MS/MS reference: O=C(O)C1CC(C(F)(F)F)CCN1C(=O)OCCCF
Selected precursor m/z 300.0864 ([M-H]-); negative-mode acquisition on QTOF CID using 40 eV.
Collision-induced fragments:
Product m/z           Relative intensity
===========================================
68.9967               87
80.0507               22
82.0101               6
90.0349               5
102.0165              100
110.0422              7
130.0481              11
138.0373              4
150.0543              92
158.0418              4
158.0786              5
176.0531              12
178.0476              3
194.0438              20
196.0599              71
222.0390              21
Ion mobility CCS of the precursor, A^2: 158.5
